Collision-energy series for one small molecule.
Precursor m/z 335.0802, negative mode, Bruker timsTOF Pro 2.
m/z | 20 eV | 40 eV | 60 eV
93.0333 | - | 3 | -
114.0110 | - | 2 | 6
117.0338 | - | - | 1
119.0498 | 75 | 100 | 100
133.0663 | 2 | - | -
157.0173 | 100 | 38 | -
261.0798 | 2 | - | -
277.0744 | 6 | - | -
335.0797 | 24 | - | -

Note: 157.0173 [C6H6ClN2O-] is the top peak at low CE, replaced by 119.0498 [C8H7O-] once the energy is high.
Adduct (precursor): [M-H]-
What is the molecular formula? C16H17ClN2O4
Annotated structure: CC(NC(=O)c1cc(Cl)cn1C)c1ccc(OCC(=O)O)cc1
